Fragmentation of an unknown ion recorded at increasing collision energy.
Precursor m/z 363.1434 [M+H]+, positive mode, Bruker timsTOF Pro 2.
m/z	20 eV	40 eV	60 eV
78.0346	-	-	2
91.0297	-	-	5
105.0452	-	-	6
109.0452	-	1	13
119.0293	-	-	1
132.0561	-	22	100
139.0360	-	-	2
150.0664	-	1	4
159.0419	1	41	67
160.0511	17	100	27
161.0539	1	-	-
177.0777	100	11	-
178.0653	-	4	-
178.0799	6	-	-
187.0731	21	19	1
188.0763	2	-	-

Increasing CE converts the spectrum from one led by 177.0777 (C8H9N4O+) to one led by 132.0561 (C7H6N3+).
- State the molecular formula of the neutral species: C18H17F3N4O
- Tentative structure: Cn1cnc2c(C(=O)NC(C)(C)c3ccc(C(F)(F)F)cc3)ccnc21
